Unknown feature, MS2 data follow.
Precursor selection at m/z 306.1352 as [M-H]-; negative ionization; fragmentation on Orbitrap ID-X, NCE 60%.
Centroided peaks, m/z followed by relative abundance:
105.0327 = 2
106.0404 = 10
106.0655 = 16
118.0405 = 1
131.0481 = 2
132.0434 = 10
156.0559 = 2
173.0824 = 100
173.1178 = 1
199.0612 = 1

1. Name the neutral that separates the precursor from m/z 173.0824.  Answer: C8H7NO
2. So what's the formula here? C17H17N5O
3. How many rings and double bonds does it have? 12
4. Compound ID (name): 3-{2-CYCLOPROPYL-[1,2,4]TRIAZOLO[1,5-A]PYRIDIN-8-YL}-1-(4-METHYLPHENYL)UREA
5. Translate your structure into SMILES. c1(C)ccc(NC(=O)Nc2cccn3nc(C4CC4)nc23)cc1
